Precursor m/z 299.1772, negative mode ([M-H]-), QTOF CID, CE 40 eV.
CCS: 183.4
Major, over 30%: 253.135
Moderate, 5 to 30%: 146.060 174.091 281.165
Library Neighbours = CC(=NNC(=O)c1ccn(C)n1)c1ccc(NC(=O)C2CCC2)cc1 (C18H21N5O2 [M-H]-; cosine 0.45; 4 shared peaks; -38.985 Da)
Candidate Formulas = C18H24N2O2 (+2.3 ppm), C8H25FN8OS (-3.8 ppm), C11H21FN8O (+7.5 ppm); 17 CHNOPSFCl formulas within 10 ppm
Formula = C18H24N2O2
Precursor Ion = C18H23N2O2-
Smiles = NC(=O)C1CCCC(NC(=O)c2ccc(C3CCC3)cc2)C1
Name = N-(3-carbamoylcyclohexyl)-4-cyclobutylbenzamide
